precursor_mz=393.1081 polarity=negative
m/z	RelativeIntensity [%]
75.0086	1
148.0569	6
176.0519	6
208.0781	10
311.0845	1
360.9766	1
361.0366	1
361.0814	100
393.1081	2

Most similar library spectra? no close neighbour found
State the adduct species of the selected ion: [M-H]-
Chemical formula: C19H17F3N2O4
MS2 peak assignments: 361.0814 C18H12F3N2O3-, 208.0781 C11H11FNO2-, 176.0519 C10H7FNO-, 148.0569 C9H7FN-
What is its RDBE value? 11
Proposed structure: O(c1cccc(NC(=O)C2c3cc(F)ccc3CCN2C(=O)OC)c1)C(F)F
MS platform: Orbitrap ID-X
CE: NCE 20%
